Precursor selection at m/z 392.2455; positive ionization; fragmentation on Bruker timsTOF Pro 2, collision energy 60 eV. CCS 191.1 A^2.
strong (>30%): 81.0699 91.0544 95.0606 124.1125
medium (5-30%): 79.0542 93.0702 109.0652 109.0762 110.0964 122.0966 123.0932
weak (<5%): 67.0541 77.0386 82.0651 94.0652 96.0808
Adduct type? [M+H]+
Top-ranked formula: C23H29N5O
Suggested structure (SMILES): Cn1cc(CCCN2CC3CCCC3(c3nc(Cc4ccccc4)no3)C2)cn1
